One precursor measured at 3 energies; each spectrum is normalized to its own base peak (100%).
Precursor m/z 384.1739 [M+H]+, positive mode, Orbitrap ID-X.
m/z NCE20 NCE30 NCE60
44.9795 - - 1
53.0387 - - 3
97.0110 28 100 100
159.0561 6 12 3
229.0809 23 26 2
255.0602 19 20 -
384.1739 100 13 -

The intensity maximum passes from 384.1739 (C21H26N3O2S+) at low energy to 97.0110 (C5H5S+) at high energy.
{"fragments": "255.0602 C14H11N2OS+, 229.0809 C13H13N2S+, 159.0561 C9H7N2O+, 97.0110 C5H5S+", "formula": "C21H25N3O2S", "smiles": "Cc1nc2cc(C(=O)NC(C)C3CCCCO3)ccc2n1Cc1ccsc1"}
